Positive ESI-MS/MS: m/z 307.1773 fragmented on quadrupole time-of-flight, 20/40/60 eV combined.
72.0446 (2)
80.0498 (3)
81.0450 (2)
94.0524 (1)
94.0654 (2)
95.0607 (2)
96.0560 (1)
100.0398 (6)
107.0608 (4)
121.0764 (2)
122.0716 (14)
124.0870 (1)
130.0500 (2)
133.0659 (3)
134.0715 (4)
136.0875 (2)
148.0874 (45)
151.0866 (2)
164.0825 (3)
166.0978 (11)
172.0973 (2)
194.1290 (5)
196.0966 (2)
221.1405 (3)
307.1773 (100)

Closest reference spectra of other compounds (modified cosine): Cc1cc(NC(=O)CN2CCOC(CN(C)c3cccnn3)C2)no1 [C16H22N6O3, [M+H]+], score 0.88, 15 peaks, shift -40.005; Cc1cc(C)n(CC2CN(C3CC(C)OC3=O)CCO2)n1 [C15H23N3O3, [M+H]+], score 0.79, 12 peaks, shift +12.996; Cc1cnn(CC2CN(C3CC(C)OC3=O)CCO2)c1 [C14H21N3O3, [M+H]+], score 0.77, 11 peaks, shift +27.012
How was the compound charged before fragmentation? [M+H]+
Candidate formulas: C15H22N4O3 (+2.7 ppm), C12H26N4O3S (-8.3 ppm), C12H23F5N2O (-9.9 ppm); 16 CHNOPSFCl formulas within 10 ppm
Identify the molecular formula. C15H22N4O3
Ion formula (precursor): C15H23N4O3+
Determine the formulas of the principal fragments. 194.1290 C10H16N3O+; 166.0978 C8H12N3O+; 164.0825 C8H10N3O+; 148.0874 C8H10N3+; 134.0715 C7H8N3+; 122.0716 C6H8N3+; 107.0608 C6H7N2+; 100.0398 C4H6NO2+
Structure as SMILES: CC1CC(N2CCOC(CN(C)c3cccnn3)C2)C(=O)O1
